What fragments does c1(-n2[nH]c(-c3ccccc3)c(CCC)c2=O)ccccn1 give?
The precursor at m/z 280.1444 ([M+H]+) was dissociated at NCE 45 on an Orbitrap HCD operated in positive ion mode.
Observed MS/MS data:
91.0542 : 56,
93.0448 : 49 (C5H5N2+),
94.0526 : 43 (C5H6N2+),
95.0604 : 217 (C5H7N2+),
96.0444 : 186,
104.0495 : 125,
105.0335 : 80,
107.0604 : 64 (C6H7N2+),
121.0397 : 999 (C6H5N2O+),
128.0622 : 59,
143.0731 : 81,
158.0966 : 223,
177.1025 : 48,
186.0916 : 58 (C12H12NO+),
195.0920 : 51,
196.0872 : 186,
210.1029 : 39 (C13H12N3+),
237.0902 : 76 (C14H11N3O+),
238.0979 : 269 (C14H12N3O+),
280.1449 : 206 (C17H18N3O+)
